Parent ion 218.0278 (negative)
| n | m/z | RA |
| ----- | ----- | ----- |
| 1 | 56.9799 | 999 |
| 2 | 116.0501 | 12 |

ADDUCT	[M-H]-
CANDIDATE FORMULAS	C11H9NO2S (-1.5 ppm), C9H3F2N5 (-2.6 ppm), C6H9F4NOS (+4.5 ppm); 7 CHNOPSFCl formulas within 5 ppm
FORMULA	C11H9NO2S
GROUPS	carboxylic acid, benzene ring, thiazole
SMILES	O=C(O)c1cnc(Cc2ccccc2)s1
NAME	2-benzyl-1,3-thiazole-5-carboxylic acid
INSTRUMENT	Orbitrap ID-X
COLLISION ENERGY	NCE 60%
